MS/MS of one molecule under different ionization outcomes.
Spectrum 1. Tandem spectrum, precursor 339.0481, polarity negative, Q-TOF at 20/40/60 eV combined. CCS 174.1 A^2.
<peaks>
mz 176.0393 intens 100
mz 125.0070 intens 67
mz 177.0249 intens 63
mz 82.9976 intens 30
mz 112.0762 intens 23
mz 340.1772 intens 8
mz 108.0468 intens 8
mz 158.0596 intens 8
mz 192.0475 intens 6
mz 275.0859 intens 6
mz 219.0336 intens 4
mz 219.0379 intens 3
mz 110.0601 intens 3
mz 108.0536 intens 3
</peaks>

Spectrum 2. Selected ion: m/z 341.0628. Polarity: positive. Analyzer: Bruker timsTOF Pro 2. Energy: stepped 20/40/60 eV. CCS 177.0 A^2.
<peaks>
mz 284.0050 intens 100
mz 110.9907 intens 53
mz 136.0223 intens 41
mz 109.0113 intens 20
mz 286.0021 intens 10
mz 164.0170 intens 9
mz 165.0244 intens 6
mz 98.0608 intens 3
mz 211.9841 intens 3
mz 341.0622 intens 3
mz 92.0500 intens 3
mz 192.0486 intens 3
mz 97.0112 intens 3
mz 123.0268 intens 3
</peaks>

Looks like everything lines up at 340.0554 from 339.0481 as [M-H]-; 340.0555 from 341.0628 as [M+H]+ neutral.
Candidate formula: C14H16N2O4S2
Annotated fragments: from the [M-H]- precursor, 176.0393 C6H10NO3S-; 112.0762 C6H10NO-; 110.0601 C6H8NO-; 82.9976 C4H3S-
Candidate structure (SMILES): CC(C(=O)NC1CC1)S(=O)(=O)Cc1cc(-c2cccs2)on1
What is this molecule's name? N-cyclopropyl-2-{[5-(thiophen-2-yl)-1,2-oxazol-3-yl]methanesulfonyl}propanamide
